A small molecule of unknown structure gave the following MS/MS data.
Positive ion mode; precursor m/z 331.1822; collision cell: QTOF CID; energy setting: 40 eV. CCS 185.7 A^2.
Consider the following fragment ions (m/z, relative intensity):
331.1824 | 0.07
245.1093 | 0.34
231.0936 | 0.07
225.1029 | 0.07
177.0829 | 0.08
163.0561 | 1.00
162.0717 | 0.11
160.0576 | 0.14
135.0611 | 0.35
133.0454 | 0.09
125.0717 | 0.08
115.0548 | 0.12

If [M+H]+ is correct, the neutral compound is 331.1822 - 1.0073 = 330.1749 Da.
Elemental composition C19H23FN2O2 (+1.7 ppm, RDBE 9), picked from 37 formulas within 10 ppm.
Candidate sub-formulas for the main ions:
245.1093 C14H14FN2O+, loss of C5H10O
231.0936 C13H12FN2O+, loss of C6H12O
177.0829 C10H10FN2+, loss of C9H14O2
135.0611 C9H8F+, loss of C10H16N2O2
133.0454 C9H6F+, loss of C10H18N2O2
115.0548 C9H7+, loss of C10H17FN2O2
Structural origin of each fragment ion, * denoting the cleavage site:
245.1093 *CCC(*)c1nnc(C=C(C)c2ccccc2F)o1
231.0936 *CC(*)c1nnc(C=C(C)c2ccccc2F)o1
135.0611 *C=C(C)c1ccccc1F
133.0454 *C=C(C)c1ccccc1F
Best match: c1(F)ccccc1C(C)=Cc1nnc(C2CCOC2C(C)(C)C)o1 [C19H23FN2O2]
